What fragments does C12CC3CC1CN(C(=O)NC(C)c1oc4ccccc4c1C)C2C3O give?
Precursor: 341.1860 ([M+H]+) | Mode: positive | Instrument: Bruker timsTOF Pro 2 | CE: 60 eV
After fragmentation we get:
Intense, > 30 %	91.056 93.071 105.071 131.050 144.058 159.081 166.086
Moderate, 5–30 %	131.087
